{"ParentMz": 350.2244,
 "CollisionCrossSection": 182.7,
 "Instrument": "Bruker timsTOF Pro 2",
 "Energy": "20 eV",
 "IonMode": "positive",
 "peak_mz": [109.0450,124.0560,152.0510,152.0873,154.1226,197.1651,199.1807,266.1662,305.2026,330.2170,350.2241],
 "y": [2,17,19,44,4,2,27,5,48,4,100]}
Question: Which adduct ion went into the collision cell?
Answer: [M+H]+
Question: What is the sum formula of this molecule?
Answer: C19H28FN3O2
Question: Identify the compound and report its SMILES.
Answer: CCCCC(=O)N1CCC(CN(C)C(C(N)=O)c2ccc(F)cc2)C1
